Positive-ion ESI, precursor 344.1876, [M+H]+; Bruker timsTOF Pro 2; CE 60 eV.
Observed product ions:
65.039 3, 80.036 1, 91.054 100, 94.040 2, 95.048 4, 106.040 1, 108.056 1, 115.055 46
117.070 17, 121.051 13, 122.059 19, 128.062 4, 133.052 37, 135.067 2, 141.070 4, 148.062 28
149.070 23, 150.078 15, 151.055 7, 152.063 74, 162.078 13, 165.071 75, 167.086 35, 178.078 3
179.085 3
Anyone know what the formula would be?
C21H21N5
Which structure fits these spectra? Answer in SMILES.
C(CC(c1ccccc1)c1ccccc1)Nc1ncnc2c1cnn2C
